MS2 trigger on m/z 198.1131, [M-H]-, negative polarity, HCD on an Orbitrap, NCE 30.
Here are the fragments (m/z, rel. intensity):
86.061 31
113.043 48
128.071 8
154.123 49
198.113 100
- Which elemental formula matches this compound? C10H17NO3
- SMILES: CC(C)C(=O)N1CCC(C(=O)O)CC1
